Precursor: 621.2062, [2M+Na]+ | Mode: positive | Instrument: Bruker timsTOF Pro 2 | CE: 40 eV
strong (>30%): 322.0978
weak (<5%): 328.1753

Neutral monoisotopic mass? 299.1081
Assigned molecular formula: C13H15F2N3O3
